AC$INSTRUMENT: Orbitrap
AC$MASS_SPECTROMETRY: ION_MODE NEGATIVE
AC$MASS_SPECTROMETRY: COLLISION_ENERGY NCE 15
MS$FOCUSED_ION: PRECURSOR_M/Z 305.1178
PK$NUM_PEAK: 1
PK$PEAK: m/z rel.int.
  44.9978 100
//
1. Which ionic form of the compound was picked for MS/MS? [M+HCOO]-
2. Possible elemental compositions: C9H14F2N6O (-0.5 ppm), C11H20N2O3S (+0.5 ppm), C14H16F4 (+3.0 ppm), C12H13FN6 (+3.9 ppm), C6H15F3N6O2 (-4.8 ppm); 9 CHNOPSFCl formulas within 5 ppm
3. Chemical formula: C11H20N2O3S
4. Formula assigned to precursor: C12H21N2O5S-
5. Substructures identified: sulfone, urea, piperidine
6. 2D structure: CS(=O)(=O)CC1CCCN(C(=O)NC2CC2)C1
